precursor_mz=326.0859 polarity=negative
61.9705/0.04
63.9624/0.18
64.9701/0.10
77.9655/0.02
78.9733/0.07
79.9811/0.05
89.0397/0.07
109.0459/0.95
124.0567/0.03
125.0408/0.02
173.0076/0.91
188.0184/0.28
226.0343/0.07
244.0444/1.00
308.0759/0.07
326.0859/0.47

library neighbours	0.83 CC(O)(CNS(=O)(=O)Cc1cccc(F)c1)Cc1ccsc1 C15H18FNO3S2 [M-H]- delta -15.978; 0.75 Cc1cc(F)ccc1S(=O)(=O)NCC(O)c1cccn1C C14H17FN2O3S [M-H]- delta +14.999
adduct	[M-H]-
formula	C15H18FNO4S
fragments	244.0444 C10H11FNO3S-; 173.0076 C7H6FO2S-; 109.0459 C7H6F-
smiles	Fc1ccc(S(=O)(=O)NCC(C)(O)Cc2ccco2)c(C)c1
instrument	Orbitrap ID-X, MSn scans merged into one pseudo-MS2
collision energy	stepped or merged NCE 20/30/40/60
